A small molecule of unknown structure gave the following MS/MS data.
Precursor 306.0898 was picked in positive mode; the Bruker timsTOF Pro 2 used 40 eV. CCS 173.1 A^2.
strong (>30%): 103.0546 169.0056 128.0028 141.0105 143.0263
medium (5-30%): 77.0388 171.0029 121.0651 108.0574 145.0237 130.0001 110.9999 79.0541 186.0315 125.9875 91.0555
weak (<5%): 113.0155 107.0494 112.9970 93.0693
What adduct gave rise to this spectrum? [M+H]+
Top-ranked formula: C16H16ClNO3
Identify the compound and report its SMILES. COc1cc(C(=O)NC(CO)c2ccccc2)ccc1Cl
